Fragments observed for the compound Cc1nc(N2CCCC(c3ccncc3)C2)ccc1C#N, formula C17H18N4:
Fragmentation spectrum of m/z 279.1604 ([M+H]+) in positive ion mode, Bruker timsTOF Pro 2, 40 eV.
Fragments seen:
120.081 100 C8H10N+
160.087 28 C9H10N3+
132.081 10 C9H10N+
130.065 9 C9H8N+
117.058 7 C8H7N+
144.081 5 C10H10N+
117.045 5 C7H5N2+
131.073 5 C9H9N+
118.065 4 C8H8N+
133.079 4
146.072 4 C8H8N3+
146.097 3 C10H12N+
119.060 3 C7H7N2+
91.054 3 C7H7+
92.050 2 C6H6N+
115.055 2 C9H7+
